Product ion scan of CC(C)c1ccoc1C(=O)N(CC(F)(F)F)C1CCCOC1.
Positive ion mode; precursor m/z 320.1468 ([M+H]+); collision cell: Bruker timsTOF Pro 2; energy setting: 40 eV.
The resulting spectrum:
mz[77.040]=76
mz[79.055]=78
mz[81.071]=165 <C6H9+>
mz[91.055]=187
mz[109.029]=178
mz[109.066]=214
mz[119.050]=131
mz[137.061]=999
mz[216.084]=39
mz[218.080]=294 <C12H12NO3+>
mz[236.090]=174 <C10H13F3NO2+>
mz[320.148]=119 <C15H21F3NO3+>
